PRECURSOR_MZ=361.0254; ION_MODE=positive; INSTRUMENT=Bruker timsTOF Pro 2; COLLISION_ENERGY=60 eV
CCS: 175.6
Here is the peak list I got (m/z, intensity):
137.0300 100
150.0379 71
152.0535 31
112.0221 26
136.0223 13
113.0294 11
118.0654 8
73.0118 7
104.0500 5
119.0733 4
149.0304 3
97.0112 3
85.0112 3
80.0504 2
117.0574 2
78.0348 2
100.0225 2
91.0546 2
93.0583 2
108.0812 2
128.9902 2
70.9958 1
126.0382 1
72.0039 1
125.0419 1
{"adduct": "[M+H]+", "neutral_mass": "360.0169", "candidate_formulas": "C13H11Cl2FN4O3 (-3.1 ppm), C14H14ClFN2O2S2 (+3.3 ppm), C9H15Cl2N4O5P (+6.7 ppm), C14H11F2O7P (-8.1 ppm); 172 CHNOPSFCl formulas within 10 ppm", "formula": "C14H14ClFN2O2S2", "fragments": "112.0221 C5H6NS+", "smiles": "Cc1cnc(C(NS(=O)(=O)c2ccc(F)c(Cl)c2)C2CC2)s1"}
